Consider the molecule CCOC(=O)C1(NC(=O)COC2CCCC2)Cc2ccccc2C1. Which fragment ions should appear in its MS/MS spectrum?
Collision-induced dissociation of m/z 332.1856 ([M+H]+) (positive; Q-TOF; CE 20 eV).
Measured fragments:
190.087:100 258.149:24 264.124:7 218.082:6 132.081:6 332.186:2
